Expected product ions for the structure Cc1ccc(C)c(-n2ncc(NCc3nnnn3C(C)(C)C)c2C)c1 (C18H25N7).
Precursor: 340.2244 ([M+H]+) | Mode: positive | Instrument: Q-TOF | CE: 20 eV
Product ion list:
DOMINANT (over 30%): 340.225	214.135 | INTERMEDIATE (5 to 30%): 284.162	241.145
